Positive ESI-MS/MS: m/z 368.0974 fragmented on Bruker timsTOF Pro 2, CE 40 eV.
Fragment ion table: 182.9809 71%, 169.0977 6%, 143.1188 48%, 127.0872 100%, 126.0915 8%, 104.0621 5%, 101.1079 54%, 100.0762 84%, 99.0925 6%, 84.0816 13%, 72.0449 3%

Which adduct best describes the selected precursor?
[M+H]+
Q: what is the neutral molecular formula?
C16H22BrN3O2
Structure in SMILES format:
N1(C(C)=O)CCCN(C(=O)NCc2cc(C)ccc2Br)CC1
